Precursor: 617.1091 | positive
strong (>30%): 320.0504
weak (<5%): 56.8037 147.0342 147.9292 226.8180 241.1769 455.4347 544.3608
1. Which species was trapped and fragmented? [2M+Na]+
2. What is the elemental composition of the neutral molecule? C12H15N3O2S2
3. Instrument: Bruker timsTOF Pro 2
4. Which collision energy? 40 eV
5. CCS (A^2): 239.6
